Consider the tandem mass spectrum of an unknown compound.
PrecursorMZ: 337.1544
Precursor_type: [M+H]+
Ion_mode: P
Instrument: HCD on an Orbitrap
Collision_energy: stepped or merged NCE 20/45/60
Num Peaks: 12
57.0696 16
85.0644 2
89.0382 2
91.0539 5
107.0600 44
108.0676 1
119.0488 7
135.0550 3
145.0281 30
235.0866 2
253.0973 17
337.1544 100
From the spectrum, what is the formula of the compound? C20H20N2O3
Substructures: amide, benzene ring, furan
Identify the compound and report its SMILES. CC(C)CC(=O)Nc1ccc(NC(=O)c2cc3ccccc3o2)cc1
